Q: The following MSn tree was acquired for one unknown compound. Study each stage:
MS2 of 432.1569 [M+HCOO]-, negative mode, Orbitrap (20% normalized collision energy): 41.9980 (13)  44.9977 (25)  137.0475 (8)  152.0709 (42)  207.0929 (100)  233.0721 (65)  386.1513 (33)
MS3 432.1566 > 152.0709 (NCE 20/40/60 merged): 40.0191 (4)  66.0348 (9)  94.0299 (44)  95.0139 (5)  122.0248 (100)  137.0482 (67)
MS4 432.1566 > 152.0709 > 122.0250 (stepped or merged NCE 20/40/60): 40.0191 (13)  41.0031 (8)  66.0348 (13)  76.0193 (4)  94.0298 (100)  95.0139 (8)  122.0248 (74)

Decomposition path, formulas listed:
C21H23FN3O6- -(C13H13FN2O4)-> C8H10NO2- -(C2H6)-> C6H4NO2-
- Which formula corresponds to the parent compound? C20H22FN3O4
- Please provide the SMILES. COc1cccc(NC(=O)NCC2CC(=O)N(c3ccc(F)cc3)C2)c1OC
